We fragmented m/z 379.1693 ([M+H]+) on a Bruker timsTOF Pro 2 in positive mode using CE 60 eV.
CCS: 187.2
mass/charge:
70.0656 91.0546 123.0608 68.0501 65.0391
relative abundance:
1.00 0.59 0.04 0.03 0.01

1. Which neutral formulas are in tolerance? C19H26N2O4S (+1.8 ppm), C9H28Cl2N10S (+6.4 ppm), C12H27FN2O10 (-7.8 ppm); 96 CHNOPSFCl formulas within 10 ppm
2. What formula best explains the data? C19H26N2O4S
3. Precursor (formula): C19H27N2O4S+
4. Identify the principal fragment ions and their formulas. 91.0546 C7H7+, 70.0656 C4H8N+, 68.0501 C4H6N+
5. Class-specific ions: 91.0546 = benzyl/tropylium; 70.0656 = pyrrolinium (proline/pyrrolidine immonium)
6. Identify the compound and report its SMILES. CC1(C)CN(C(=O)C2CCCN2C(=O)Cc2ccccc2)CCS1(=O)=O
